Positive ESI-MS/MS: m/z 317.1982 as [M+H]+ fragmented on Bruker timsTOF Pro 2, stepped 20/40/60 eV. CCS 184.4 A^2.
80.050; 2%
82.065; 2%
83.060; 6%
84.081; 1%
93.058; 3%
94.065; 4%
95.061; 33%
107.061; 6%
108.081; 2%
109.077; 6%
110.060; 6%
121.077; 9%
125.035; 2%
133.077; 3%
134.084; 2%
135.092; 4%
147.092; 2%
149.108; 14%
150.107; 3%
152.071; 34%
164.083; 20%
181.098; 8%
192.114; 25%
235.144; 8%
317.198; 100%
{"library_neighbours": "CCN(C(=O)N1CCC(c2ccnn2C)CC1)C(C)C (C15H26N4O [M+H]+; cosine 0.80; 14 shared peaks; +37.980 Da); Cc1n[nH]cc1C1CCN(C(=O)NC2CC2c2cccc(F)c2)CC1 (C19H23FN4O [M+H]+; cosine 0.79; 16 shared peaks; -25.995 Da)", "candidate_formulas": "C12H27F3N4S (+0.2 ppm), C17H24N4O2 (+3.2 ppm), C17H32OS2 (+4.6 ppm), C14H28N4O2S (-7.5 ppm); 19 CHNOPSFCl formulas within 10 ppm", "formula": "C17H24N4O2", "fragments": "192.114 C10H14N3O+; 164.083 C8H10N3O+; 152.071 C8H10NO2+; 149.108 C9H13N2+; 95.061 C5H7N2+", "rdbe": "8", "smiles": "Cc1n[nH]cc1C1CCN(C(=O)c2cc(C(C)(C)C)on2)CC1", "name": "1-(5-tert-butyl-1,2-oxazole-3-carbonyl)-4-(3-methyl-1H-pyrazol-4-yl)piperidine"}
